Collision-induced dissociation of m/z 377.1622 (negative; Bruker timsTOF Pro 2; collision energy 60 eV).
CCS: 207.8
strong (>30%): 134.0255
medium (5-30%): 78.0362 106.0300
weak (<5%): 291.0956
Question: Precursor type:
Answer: [M-H]-
Question: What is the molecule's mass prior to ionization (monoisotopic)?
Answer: 378.1692
Question: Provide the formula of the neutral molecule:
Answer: C21H22N4O3
Question: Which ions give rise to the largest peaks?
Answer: 134.0255 C7H4NO2-, 106.0300 C6H4NO-, 78.0362 C5H4N-
Question: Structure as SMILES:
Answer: Cc1nc2ccc(C(=O)Nc3ccc(OCC(=O)N(C)C)cc3)cc2nc1C
